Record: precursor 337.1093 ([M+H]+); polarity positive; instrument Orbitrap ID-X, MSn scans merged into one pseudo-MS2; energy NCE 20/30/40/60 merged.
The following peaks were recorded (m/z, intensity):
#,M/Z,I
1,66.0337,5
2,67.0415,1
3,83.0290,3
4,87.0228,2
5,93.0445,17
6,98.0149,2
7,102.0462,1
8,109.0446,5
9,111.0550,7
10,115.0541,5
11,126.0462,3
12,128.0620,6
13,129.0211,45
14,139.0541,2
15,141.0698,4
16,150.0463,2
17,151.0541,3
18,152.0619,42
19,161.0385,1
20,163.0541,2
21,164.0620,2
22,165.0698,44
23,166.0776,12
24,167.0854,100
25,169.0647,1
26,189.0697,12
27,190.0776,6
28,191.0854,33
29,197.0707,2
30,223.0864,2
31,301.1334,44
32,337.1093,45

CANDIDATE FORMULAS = C10H14F6N4O2 (-0.2 ppm), C12H21ClN4O3S (-0.8 ppm), C10H15ClF2N8O (-1.5 ppm), C11H13FN10S (-2.7 ppm), C20H17ClN2O (-2.7 ppm); 45 CHNOPSFCl formulas within 5 ppm
FORMULA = C20H17ClN2O
FRAGMENTS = 167.0854 C13H11+, 165.0698 C13H9+, 129.0211 C5H6ClN2+
SMILES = O=C(CC(c1ccccc1)c1ccccc1)Nc1cccnc1Cl
